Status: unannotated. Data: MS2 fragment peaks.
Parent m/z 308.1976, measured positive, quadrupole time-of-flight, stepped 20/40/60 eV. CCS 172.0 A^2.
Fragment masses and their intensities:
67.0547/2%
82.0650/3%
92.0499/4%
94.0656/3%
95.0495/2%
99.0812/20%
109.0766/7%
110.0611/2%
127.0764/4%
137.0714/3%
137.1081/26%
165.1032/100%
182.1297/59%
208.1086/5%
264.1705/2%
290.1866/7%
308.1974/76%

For [M+H]+ the neutral molecule weighs 308.1976 - 1.0073 = 307.1903.
Considering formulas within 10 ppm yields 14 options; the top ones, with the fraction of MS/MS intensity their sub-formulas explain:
C9H25N9OS +0.2 ppm, 57%
C16H25N3O3 +2.4 ppm, 100%
C14H22FN7 -5.7 ppm, 83%
C10H26N7O2P +5.7 ppm, 57%
C14H22FN7 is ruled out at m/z 99.0812, a fragment that C16H25N3O3 explains as C6H11O+.
Fragment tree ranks C16H25N3O3 first (+2.4 ppm, RDBE 6).
Diagnostic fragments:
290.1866 C16H24N3O2+, loss of water (H2O)
208.1086 C10H14N3O2+, loss of C6H12O
182.1297 C9H16N3O+, loss of C7H10O2
165.1032 C9H13N2O+, loss of C7H13NO2
137.1081 C8H13N2+, loss of C8H13NO3
127.0764 C7H11O2+, loss of C9H15N3O
109.0766 C6H9N2+, loss of C10H17NO3
99.0812 C6H11O+, loss of C10H15N3O2
92.0499 C6H6N+, loss of C10H20N2O3
Q: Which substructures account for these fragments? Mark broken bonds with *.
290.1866 *CCCC(C(=O)NCc1c(CC)c(CC)n[nH]c1=O)C(*)C
208.1086 *C(=O)NCc1c(CC)c(CC)n[nH]c1=O
182.1297 *NCc1c(CC)c(CC)n[nH]c1=O
165.1032 *Cc1c(CC)c(CC)n[nH]c1=O
The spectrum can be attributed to N-[(5,6-diethyl-3-oxo-2,3-dihydropyridazin-4-yl)methyl]-2-methyloxane-3-carboxamide, C16H25N3O3, O=C(NCc1c(CC)c(CC)n[nH]c1=O)C1CCCOC1C.
